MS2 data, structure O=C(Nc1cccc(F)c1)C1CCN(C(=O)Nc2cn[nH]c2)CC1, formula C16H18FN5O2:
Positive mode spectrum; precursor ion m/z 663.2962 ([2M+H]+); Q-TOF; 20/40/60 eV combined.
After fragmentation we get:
84.0812;5 (C5H10N+), 112.0760;49 (C6H10NO+), 138.0351;2 (C7H5FNO+), 249.1030;51 (C13H14FN2O2+), 332.1517;100 (C16H19FN5O2+)
